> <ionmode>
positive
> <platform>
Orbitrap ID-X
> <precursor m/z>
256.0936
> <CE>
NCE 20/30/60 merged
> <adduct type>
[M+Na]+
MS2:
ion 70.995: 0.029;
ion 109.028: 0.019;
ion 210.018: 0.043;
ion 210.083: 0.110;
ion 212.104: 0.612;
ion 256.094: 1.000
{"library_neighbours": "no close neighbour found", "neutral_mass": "233.1052", "candidate_formulas": "C8H16ClN5O (+0.2 ppm), C7H16N5O2P (+0.9 ppm), C11H17F2NS (-2.6 ppm), C13H15NO3 (-3.5 ppm); 6 CHNOPSFCl formulas within 5 ppm", "formula": "C13H15NO3", "groups": "carboxylic acid, lactam, benzene ring", "smiles": "c1cccc(CC2(C(=O)O)CCN(C)C2=O)c1"}
